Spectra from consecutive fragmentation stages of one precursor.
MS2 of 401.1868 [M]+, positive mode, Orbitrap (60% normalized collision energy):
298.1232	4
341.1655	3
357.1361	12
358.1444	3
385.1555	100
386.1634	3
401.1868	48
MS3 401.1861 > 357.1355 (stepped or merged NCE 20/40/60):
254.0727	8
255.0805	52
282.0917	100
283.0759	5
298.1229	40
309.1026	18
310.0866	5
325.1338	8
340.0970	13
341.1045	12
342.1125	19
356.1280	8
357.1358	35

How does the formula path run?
C25H25N2O3+ -(C2H6N)-> C23H19NO3+
1. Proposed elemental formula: C25H25N2O3+
2. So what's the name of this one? TMRM
3. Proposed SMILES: COC(=O)c1ccccc1-c1c2ccc(=[N+](C)C)cc-2oc2cc(N(C)C)ccc12
